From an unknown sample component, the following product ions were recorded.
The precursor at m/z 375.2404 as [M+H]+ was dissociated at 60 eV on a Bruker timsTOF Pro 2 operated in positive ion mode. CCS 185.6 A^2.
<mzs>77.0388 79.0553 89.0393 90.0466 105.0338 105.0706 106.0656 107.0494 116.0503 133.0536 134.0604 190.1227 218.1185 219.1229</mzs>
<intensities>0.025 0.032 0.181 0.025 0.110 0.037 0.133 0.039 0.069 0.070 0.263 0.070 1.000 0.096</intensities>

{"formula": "C20H30N4O3", "smiles": "c1cc(CNC(=O)C(C)(C)C)ccc1C(=O)N1CCN(C(=O)NCC)CC1"}
